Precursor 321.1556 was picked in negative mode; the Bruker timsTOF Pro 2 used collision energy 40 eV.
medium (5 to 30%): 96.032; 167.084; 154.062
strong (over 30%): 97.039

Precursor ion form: [M-H]-. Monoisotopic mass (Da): 322.1641. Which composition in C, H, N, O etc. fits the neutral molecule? C15H22N4O4. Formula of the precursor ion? C15H21N4O4-. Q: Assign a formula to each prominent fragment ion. 167.084 C8H11N2O2-; 154.062 C6H8N3O2-; 97.039 C4H5N2O-. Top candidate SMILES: Cc1cc(NC(=O)CN2CCN(C(C(=O)O)C3CC3)CC2)no1.
